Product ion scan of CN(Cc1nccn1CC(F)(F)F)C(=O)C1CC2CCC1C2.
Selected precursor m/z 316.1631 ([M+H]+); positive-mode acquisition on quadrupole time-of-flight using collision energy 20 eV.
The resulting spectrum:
masses = { 95.086,123.081,151.049,163.048,194.091,316.164 };
heights = { 7,3,6,8,100,91 };
assignment = ["C7H11+","C8H11O+","C5H6F3N2+","C6H6F3N2+","C7H11F3N3+","C15H21F3N3O+"]
